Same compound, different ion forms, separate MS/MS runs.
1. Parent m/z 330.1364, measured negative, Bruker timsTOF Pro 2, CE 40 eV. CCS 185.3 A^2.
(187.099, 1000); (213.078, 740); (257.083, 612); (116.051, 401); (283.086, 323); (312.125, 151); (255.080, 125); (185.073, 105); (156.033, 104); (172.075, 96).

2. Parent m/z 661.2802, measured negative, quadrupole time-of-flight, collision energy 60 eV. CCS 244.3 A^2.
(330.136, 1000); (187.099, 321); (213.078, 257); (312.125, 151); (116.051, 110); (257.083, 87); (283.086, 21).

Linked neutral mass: 331.1437 from 330.1364 as [M-H]-; 331.1437 from 661.2802 as [2M-H]-
1. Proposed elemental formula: C19H17N5O
2. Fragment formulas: from the [M-H]- precursor, 312.125 C19H14N5-, 257.083 C16H9N4-, 213.078 C11H9N4O-, 187.099 C10H11N4-, 116.051 C8H6N-
3. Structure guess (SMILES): CCc1n[nH]c(-c2ccccc2NC(=O)c2ccc(CC#N)cc2)n1
